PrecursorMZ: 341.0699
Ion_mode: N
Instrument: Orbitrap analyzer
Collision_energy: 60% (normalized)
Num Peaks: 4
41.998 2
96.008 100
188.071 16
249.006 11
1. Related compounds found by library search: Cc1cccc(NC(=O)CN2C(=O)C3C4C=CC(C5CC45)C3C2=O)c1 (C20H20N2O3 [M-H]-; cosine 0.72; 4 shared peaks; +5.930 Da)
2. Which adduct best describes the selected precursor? [M-H]-
3. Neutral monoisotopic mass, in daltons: 342.0771
4. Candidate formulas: C18H15ClN2O3 (+0.2 ppm), C9H17F3O10 (-0.6 ppm), C10H17Cl2FN6O2 (-0.7 ppm), C10H15N8O2PS (-1.3 ppm), C19H10F4N2 (-2.4 ppm); 49 CHNOPSFCl formulas within 5 ppm
5. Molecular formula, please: C18H15ClN2O3
6. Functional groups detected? amide, imide, benzene ring, aryl chloride
7. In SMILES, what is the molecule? C12C(=O)N(NC(=O)c3ccc(Cl)cc3)C(=O)C1C1C=CC2C2CC12
8. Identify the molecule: 4-chloro-N-(1,3-dioxooctahydro-4,6-ethenocyclopropa[f]isoindol-2(1H)-yl)benzamide
